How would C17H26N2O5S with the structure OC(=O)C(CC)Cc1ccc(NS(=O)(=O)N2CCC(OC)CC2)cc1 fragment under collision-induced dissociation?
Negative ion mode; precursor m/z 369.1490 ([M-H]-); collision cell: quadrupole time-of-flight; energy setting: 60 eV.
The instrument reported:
	63.963 = 12.9 O2S-
	64.971 = 7.6 HO2S-
	87.046 = 17.7 C4H7O2-
	91.042 = 6.3
	104.050 = 2.8 C7H6N-
	131.074 = 82.5 C9H9N-
	146.098 = 100.0 C10H12N-
	178.055 = 8.6 C6H12NO3S-
